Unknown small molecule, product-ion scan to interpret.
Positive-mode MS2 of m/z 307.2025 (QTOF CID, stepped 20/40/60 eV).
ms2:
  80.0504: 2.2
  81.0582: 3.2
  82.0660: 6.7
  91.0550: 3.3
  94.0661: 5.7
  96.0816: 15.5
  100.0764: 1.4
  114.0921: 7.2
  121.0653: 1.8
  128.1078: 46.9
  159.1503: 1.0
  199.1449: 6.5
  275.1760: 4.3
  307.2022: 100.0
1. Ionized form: [M+H]+
2. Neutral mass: 306.1943
3. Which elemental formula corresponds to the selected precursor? C17H27N2O3+
4. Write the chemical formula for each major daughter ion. 275.1760 C16H23N2O2+; 199.1449 C10H19N2O2+; 128.1078 C7H14NO+; 114.0921 C6H12NO+; 96.0816 C6H10N+; 94.0661 C6H8N+; 91.0550 C7H7+; 82.0660 C5H8N+
5. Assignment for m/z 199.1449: C10H19N2O2+
6. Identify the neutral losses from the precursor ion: CH4O (methanol) to 275.1760
7. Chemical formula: C17H26N2O3
8. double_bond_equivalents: 6
9. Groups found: amide, methoxy, tertiary amine, benzene ring, pyrrolidine
10. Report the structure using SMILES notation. CN(CC1CC(OC)CN1C)C(=O)COc1cccc(C)c1
